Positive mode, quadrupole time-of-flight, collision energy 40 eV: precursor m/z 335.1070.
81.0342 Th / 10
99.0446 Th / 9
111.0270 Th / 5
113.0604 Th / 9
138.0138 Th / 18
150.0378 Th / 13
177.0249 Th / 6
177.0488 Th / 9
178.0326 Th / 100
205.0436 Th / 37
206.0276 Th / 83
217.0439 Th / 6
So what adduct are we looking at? [M+H]+. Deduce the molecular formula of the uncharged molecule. C16H18N2O4S. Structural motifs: ester, amide, methoxy, furan, thiazole. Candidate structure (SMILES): COC(=O)C1(CNC(=O)Cc2nc(-c3ccco3)c(C)s2)CC1.
